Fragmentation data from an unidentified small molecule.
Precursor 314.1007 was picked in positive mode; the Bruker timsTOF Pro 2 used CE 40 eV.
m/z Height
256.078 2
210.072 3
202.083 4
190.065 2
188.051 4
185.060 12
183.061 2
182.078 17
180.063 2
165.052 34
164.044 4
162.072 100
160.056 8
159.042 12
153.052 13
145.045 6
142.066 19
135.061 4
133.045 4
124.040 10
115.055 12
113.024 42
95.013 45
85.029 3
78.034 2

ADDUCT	[M+H]+
FORMULA	C15H14F3NO3
SMILES	c1(C2CC2NC(=O)C2(C(=O)O)CC2)ccccc1C(F)(F)F
